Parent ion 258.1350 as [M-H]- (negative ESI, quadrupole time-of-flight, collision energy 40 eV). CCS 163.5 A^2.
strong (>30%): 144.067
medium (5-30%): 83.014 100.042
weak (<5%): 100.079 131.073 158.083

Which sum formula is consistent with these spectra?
C12H21NO5
Give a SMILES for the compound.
CC(C)(C)OCC(=O)N1CCOCC1CC(=O)O
